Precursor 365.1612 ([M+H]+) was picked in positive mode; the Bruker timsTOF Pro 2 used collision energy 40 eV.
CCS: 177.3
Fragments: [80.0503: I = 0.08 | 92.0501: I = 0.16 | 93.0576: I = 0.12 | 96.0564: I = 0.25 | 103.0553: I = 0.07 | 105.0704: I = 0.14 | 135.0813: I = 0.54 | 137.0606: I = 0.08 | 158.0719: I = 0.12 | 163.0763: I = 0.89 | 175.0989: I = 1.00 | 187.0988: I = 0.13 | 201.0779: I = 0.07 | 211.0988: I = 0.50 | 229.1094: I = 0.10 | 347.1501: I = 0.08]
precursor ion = C20H21N4O3+
formula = C20H20N4O3
groups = amide; methoxy; benzene ring; pyridine; pyrazole
smiles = COc1ccc2c(c1)CC(C(=O)Nc1ccn(Cc3ccncc3)n1)CO2
